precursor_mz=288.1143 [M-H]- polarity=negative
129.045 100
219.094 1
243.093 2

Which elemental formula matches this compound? C18H15N3O. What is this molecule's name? N-(2-phenylcyclopropyl)-1,6-naphthyridine-4-carboxamide. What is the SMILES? O=C(NC1CC1c1ccccc1)c1ccnc2ccncc12. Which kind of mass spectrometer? Bruker timsTOF Pro 2. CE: 40 eV. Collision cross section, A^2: 173.8.
